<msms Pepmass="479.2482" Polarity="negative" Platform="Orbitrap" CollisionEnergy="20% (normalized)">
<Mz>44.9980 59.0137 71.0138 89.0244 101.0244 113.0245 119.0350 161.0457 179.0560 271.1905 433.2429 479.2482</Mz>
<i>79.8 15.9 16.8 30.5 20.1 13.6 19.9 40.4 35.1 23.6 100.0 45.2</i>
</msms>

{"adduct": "[M+HCOO]-", "formula": "C21H38O9", "smiles": "CC(C)CCC1(O)C(=O)C(C)(C)C(OC2OC(CO)C(O)C(O)C2O)C(C)(C)C1O"}
